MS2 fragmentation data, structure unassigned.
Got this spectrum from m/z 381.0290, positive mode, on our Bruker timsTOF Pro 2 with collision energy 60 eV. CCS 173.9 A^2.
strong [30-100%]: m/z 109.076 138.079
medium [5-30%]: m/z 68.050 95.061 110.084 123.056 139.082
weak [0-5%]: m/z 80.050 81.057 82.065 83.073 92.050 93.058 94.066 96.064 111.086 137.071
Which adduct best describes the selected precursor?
[M+H]+
Proposed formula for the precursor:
C14H13ClF3N2O3S+
Main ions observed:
138.079 C7H10N2O+; 137.071 C7H9N2O+; 123.056 C6H7N2O+; 110.084 C6H10N2+; 109.076 C6H9N2+; 95.061 C5H7N2+
Chemical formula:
C14H12ClF3N2O3S
Rings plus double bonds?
8
Groups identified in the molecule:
sulfonamide; benzene ring; pyridine; trifluoromethyl; aryl chloride
Can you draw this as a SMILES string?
Cc1ccn(C)c(=O)c1NS(=O)(=O)c1cc(Cl)cc(C(F)(F)F)c1
So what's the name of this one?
3-chloro-N-(1,4-dimethyl-2-oxo-1,2-dihydropyridin-3-yl)-5-(trifluoromethyl)benzene-1-sulfonamide
